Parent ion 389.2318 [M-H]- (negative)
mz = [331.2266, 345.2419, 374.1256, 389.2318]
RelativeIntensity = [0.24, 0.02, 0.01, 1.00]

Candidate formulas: C14H33F3N6OS (+0.5 ppm), C23H34O5 (-4.0 ppm), C16H34ClF3N4O (+4.5 ppm); 21 CHNOPSFCl formulas within 5 ppm
Provide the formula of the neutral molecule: C23H34O5
Identify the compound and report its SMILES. CCCCCC(O)CCC1C(O)CC2Cc3c(cccc3OCC(=O)O)CC21
Substance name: Treprostinil
Which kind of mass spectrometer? Orbitrap ID-X
Which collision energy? NCE 20
